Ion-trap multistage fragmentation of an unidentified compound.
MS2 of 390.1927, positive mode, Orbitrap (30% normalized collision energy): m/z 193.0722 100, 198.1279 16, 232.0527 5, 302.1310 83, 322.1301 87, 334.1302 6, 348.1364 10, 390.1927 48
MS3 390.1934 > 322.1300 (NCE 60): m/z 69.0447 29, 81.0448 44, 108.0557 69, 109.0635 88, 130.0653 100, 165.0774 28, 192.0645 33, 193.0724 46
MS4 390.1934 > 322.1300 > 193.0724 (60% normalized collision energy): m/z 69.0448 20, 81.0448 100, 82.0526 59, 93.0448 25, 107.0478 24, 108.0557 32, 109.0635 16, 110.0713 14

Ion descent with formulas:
C22H24N5O2+ -(C5H8)-> C17H16N5O2+ -(C9H7N)-> C8H9N4O2+
Precursor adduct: [M+H]+
Best-fit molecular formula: C22H23N5O2
Which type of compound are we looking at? Pyrroloindoles
Substance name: Roquefortine C
Structure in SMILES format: C=CC(C)(C)C12CC3C(=O)NC(=Cc4cnc[nH]4)C(=O)N3C1Nc1ccccc12
Note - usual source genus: Penicillium
